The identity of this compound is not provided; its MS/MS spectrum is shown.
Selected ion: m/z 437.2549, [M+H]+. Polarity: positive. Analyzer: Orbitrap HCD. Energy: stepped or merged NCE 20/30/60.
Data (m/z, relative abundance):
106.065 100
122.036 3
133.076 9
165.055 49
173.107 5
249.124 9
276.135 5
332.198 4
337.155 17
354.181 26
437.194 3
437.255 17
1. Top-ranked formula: C25H32N4O3
2. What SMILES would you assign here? COc1cccc(C(=O)N2CCC3(C2)NCc2ccccc2N=C3NC(C)(C)C)c1OC
